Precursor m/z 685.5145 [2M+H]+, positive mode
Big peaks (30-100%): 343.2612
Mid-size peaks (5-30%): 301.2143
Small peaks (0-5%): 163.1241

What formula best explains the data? C19H30N6
Annotate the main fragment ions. 343.2612 C19H31N6+, 301.2143 C16H25N6+
SMILES: CC(C)N(C)c1ccc(CN2CCn3c(nnc3C(C)(C)C)C2)cn1
Instrument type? Bruker timsTOF Pro 2
Energy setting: 20/40/60 eV combined
Collision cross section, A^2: 269.6
